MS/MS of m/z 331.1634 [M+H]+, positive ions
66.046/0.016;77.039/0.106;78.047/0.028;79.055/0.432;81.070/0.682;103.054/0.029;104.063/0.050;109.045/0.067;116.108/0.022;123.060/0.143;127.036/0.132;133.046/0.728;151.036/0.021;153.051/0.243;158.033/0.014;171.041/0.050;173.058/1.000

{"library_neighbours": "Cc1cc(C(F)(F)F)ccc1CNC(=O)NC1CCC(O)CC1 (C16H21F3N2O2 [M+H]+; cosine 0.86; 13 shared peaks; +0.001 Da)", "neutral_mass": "330.1555", "candidate_formulas": "C16H21F3N2O2 (+1.9 ppm), C11H28ClN4O3P (-8.0 ppm), C12H17F3N8 (+10.0 ppm); 46 CHNOPSFCl formulas within 10 ppm", "formula": "C16H21F3N2O2", "smiles": "Cc1cc(C(F)(F)F)ccc1CNC(=O)NC1CCC(CO)C1", "instrument": "Bruker timsTOF Pro 2", "collision_energy": "60 eV", "ccs": "178.3"}
